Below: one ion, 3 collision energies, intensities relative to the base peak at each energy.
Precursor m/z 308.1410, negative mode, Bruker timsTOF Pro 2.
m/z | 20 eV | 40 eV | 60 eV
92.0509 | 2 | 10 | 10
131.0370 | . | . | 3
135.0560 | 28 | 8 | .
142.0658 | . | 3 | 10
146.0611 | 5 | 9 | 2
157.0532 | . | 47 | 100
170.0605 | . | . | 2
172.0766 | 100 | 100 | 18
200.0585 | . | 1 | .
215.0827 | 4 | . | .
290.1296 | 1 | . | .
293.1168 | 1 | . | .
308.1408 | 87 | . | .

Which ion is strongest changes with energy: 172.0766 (C11H10NO-) at the low end, 157.0532 (C10H7NO-) at the high end.
Q: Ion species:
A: [M-H]-
Q: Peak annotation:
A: 172.0766 C11H10NO-; 157.0532 C10H7NO-; 142.0658 C10H8N-; 135.0560 C7H7N2O-; 92.0509 C6H6N-
Q: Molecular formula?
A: C18H19N3O2
Q: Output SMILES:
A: Cc1ccc(C(=O)NC(C)c2ccc3c(c2)CC(=O)N3C)cn1
